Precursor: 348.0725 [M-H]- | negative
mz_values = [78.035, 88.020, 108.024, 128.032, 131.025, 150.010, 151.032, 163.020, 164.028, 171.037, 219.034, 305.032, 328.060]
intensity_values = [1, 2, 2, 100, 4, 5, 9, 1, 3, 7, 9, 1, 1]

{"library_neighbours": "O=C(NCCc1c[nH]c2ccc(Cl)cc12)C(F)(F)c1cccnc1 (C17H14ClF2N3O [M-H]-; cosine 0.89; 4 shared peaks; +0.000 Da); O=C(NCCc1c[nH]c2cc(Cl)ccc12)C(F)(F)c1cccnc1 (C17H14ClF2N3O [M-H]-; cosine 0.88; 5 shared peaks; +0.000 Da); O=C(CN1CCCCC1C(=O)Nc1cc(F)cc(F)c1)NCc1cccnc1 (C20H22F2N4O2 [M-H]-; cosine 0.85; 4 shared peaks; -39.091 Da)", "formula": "C17H14ClF2N3O", "fragments": "219.034 C11H8ClN2O-; 171.037 C7H5F2N2O-; 151.032 C7H4FN2O-; 131.025 C7H3N2O-; 128.032 C6H4F2N-", "smiles": "O=C(NCCc1c[nH]c2c(Cl)cccc12)C(F)(F)c1cccnc1", "instrument": "Bruker timsTOF Pro 2", "collision_energy": "40 eV", "ccs": "167.2"}
